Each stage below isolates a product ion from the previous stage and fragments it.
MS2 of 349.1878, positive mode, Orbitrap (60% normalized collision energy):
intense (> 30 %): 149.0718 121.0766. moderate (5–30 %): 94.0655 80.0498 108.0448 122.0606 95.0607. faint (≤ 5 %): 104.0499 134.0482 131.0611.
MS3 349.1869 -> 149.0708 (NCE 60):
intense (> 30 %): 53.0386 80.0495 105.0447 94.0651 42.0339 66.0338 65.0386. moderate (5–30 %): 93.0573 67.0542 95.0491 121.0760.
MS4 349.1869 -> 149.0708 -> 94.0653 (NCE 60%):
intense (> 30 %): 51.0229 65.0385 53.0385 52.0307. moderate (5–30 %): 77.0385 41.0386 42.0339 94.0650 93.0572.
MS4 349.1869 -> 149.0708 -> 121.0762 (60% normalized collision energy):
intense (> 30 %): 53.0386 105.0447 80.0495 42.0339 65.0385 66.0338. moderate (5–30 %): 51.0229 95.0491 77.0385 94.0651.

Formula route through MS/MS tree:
C17H25N4O4+ -(C9H16N2O3)-> C8H9N2O+ -(C2HNO)-> C6H8N+
C17H25N4O4+ -(C9H16N2O3)-> C8H9N2O+ -(CO)-> C7H9N2+
Q: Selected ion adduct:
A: [M+H]+
Q: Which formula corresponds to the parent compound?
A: C17H24N4O4
Q: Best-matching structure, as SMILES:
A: CN(CC(=O)N1CCCC(C(=O)O)C1)C(=O)C1CC1c1cnn(C)c1
